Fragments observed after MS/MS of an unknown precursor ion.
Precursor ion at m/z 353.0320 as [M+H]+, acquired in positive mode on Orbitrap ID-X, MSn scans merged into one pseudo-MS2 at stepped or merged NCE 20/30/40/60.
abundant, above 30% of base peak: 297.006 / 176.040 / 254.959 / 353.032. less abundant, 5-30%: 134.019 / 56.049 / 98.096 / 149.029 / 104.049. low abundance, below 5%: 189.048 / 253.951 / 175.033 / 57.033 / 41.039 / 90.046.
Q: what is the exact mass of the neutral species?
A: 352.0245
Q: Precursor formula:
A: C15H18BrN2OS+
Q: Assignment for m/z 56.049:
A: C3H6N+
Q: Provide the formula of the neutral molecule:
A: C15H17BrN2OS
Q: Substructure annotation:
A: amide; benzene ring; thiazole; aryl bromide
Q: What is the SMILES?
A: c1(-c2cccc(Br)c2)csc(N(CCC)C(=O)CC)n1
